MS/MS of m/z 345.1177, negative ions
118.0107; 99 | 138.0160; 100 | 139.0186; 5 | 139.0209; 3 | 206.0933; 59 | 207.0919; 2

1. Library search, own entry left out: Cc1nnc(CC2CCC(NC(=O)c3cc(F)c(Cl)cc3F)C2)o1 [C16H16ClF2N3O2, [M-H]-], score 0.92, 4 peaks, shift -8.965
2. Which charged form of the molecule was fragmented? [M-H]-
3. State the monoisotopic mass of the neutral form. 346.1241
4. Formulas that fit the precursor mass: C9H23FN6O3S2 (-2.1 ppm), C17H16F2N4O2 (+2.4 ppm), C12H16F6N4O (+6.2 ppm), C10H21F2N4O5P (+9.3 ppm); 78 CHNOPSFCl formulas within 10 ppm
5. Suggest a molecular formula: C17H16F2N4O2
6. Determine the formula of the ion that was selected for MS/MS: C17H15F2N4O2-
7. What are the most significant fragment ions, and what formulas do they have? 206.0933 C10H12N3O2-, 138.0160 C7H2F2N-
8. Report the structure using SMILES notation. N#Cc1cc(F)c(C(=O)NCC2CCCOC2c2ccn[nH]2)c(F)c1
9. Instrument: Bruker timsTOF Pro 2
10. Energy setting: 20/40/60 eV combined
11. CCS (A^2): 178.1
